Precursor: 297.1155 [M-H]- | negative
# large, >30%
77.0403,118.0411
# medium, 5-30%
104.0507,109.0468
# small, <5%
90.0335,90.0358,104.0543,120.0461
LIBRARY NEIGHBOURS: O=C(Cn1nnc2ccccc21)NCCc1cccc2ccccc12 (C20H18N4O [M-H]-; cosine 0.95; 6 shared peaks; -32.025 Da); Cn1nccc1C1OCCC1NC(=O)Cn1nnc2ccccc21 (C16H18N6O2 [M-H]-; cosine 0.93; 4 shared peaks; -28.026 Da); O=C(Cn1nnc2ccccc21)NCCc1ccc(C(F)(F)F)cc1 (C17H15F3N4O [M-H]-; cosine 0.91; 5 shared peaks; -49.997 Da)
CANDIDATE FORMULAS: C16H15FN4O (-0.7 ppm), C11H15F5N4 (+3.7 ppm), C16H18N4S (-8.2 ppm); 32 CHNOPSFCl formulas within 10 ppm
FORMULA: C16H15FN4O
GROUPS: amide; benzene ring; aryl fluoride
SMILES: O=C(Cn1nnc2ccccc21)NCCc1cccc(F)c1
INSTRUMENT: Bruker timsTOF Pro 2
COLLISION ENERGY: 40 eV
CCS: 170.5
